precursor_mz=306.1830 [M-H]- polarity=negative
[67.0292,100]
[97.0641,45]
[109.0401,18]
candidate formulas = C13H26FN3O4 (-1.5 ppm), C16H25N3O3 (+2.2 ppm), C14H30NO4P (-3.2 ppm), C15H30ClNO3 (-3.7 ppm), C16H25F4N (-6.6 ppm); 14 CHNOPSFCl formulas within 10 ppm
formula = C16H25N3O3
groups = carboxylic acid, amide, piperidine, imidazole
smiles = CC1CCN(C(=O)CC(C)(C)CC(=O)O)CC1n1ccnc1
instrument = Bruker timsTOF Pro 2
collision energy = 60 eV
ccs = 193.2
